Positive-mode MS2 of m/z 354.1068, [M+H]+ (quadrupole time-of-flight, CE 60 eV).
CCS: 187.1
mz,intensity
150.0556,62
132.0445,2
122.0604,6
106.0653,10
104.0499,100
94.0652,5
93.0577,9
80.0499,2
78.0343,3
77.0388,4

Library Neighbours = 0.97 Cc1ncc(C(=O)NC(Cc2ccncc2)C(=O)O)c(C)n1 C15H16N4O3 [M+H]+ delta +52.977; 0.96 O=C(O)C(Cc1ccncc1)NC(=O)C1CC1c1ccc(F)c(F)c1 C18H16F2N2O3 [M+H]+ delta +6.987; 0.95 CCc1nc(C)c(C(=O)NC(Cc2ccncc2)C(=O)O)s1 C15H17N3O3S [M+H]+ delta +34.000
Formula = C16H14F3N3O3
Precursor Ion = C16H15F3N3O3+
Fragments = 106.0653 C7H8N+; 104.0499 C7H6N+; 93.0577 C6H7N+
Rdbe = 10
Smiles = Cc1nc(C(F)(F)F)ccc1C(=O)NC(Cc1ccncc1)C(=O)O
